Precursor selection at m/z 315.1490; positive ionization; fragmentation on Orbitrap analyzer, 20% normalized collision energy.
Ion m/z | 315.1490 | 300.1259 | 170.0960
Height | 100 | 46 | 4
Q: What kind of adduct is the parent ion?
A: [M+H]+
Q: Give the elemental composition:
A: C21H18N2O
Q: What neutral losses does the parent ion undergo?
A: CH3 (a methyl radical) to 300.1259
Q: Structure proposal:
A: CN(C)c1ccc(C=C2C(=O)Nc3ccccc32)c2ccccc12
Q: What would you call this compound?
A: MAZ51
